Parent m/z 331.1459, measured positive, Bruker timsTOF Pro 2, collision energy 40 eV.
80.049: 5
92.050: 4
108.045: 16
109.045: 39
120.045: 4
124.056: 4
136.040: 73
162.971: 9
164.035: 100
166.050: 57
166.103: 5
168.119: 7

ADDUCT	[M+H]+
CANDIDATE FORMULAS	C19H23O3P (+0.4 ppm), C18H19FN2O3 (+2.0 ppm), C15H24Cl2N4 (+2.5 ppm), C13H17F3N6O (-9.0 ppm); 58 CHNOPSFCl formulas within 10 ppm
FORMULA	C18H19FN2O3
FRAGMENTS	168.119 C10H15FN+; 166.103 C10H13FN+; 166.050 C8H8NO3+; 164.035 C8H6NO3+; 136.040 C7H6NO2+; 109.045 C7H6F+; 108.045 C6H6NO+; 80.049 C5H6N+
SMILES	CCCN(Cc1ccccc1F)C(=O)c1cc(C(=O)O)cnc1C
